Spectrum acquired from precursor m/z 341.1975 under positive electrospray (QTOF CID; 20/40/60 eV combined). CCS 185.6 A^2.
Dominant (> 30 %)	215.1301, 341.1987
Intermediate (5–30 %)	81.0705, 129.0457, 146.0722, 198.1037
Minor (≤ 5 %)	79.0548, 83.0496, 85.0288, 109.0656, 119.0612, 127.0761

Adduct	[M+H]+
Formula	C19H24N4O2
Smiles	O=C(CC1CCCOC1)Nc1nc2ccccc2nc1N1CCCC1
Name	2-(oxan-3-yl)-N-[3-(pyrrolidin-1-yl)quinoxalin-2-yl]acetamide
